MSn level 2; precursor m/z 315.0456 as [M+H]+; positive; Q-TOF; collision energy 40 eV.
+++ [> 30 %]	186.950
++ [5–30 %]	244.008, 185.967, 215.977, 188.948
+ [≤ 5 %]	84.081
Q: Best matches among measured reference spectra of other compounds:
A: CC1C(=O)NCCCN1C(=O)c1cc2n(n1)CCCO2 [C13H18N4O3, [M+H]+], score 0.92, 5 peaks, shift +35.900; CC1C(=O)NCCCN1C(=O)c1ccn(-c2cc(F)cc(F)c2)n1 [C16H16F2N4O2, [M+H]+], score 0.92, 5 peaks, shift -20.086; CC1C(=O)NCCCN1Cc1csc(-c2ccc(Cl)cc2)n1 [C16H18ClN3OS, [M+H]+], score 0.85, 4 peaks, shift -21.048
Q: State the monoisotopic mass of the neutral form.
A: 314.0378
Q: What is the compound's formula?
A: C11H15BrN4O2
Q: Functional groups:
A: amide; lactam; pyrazole; aryl bromide
Q: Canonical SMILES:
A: C1(=O)NCCCN(C(=O)c2[nH]nc(C)c2Br)C1C
Q: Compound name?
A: (3S)-4-(4-bromo-3-methyl-1H-pyrazole-5-carbonyl)-3-methyl-1,4-diazepan-2-one
